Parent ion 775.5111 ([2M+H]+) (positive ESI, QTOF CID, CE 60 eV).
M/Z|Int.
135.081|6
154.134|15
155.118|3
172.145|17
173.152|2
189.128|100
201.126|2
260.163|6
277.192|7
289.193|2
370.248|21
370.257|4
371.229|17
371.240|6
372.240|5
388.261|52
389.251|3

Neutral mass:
387.2522
Which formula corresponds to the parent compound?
C22H33N3O3
Deduce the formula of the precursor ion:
C44H67N6O6+
Give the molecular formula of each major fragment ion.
388.261 C22H34N3O3+; 370.248 C22H32N3O2+; 260.163 C16H22NO2+; 189.128 C13H17O+; 172.145 C8H18N3O+; 155.118 C8H15N2O+; 154.134 C8H16N3+; 135.081 C9H11O+
Deduced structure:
COc1cc(C2(C(=O)N3CCCC(C(=O)NCCN)C3)CCCC2)ccc1C
